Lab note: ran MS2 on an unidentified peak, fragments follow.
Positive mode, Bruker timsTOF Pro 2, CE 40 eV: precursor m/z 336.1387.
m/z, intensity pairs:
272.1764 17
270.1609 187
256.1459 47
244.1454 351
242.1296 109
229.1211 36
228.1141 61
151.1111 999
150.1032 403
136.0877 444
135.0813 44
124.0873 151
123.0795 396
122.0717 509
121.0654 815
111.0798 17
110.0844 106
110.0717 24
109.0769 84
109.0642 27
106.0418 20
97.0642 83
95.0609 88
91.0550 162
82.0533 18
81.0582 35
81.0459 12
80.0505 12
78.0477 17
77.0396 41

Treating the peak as [M+H]+ leaves a neutral of 336.1387 - 1.0073 = 335.1314 Da.
Of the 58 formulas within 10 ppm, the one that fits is C16H21N3O3S (+3.2 ppm, RDBE 8).
Fragments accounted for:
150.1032 C8H12N3+, loss of C8H10O3S
136.0877 C7H10N3+, loss of C9H12O3S
124.0873 C6H10N3+, loss of C10H12O3S
123.0795 C8H11O+, loss of C8H11N3O2S
122.0717 C6H8N3+, loss of C10H14O3S
121.0654 C8H9O+, loss of C8H13N3O2S
91.0550 C7H7+, loss of C9H15N3O3S; benzyl/tropylium
77.0396 C6H5+, loss of C10H17N3O3S; phenyl
The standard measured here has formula C16H21N3O3S and structure Cn1c(CS(=O)(=O)Cc2cccc(OC)c2)nnc1C1CCC1.
